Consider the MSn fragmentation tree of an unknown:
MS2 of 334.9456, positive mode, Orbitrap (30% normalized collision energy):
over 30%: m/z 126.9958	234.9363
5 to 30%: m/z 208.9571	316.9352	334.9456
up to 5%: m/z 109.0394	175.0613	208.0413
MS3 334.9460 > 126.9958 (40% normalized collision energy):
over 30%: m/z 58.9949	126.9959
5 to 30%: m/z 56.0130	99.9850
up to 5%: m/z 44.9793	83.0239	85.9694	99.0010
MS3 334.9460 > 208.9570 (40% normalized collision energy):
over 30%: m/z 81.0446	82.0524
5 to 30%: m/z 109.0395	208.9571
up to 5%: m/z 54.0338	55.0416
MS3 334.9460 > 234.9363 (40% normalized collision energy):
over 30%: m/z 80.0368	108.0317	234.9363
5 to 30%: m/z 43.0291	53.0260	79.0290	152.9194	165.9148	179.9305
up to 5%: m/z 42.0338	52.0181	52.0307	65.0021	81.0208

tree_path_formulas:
C8H8IN4OS+ -(C4H5IN2)-> C4H3N2OS+
C8H8IN4OS+ -(C4H2N2OS)-> C4H6IN2+
C8H8IN4OS+ -(C3H4N2S)-> C5H4IN2O+
1. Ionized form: [M+H]+
2. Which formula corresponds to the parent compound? C8H7IN4OS
3. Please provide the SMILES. Cn1ncc(I)c1C(=O)Nc1nccs1
